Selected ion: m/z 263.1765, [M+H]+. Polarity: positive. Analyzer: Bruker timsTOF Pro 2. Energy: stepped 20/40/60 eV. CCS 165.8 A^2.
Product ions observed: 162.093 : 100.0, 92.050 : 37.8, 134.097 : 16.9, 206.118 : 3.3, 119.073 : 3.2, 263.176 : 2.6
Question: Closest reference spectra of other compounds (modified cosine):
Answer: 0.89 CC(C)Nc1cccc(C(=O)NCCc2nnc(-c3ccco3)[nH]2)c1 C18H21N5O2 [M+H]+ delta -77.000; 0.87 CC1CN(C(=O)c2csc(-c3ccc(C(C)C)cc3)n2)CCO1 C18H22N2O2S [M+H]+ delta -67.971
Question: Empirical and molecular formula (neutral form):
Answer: C15H22N2O2
Question: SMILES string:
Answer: CC(C)Nc1cccc(C(=O)N(CCO)C2CC2)c1
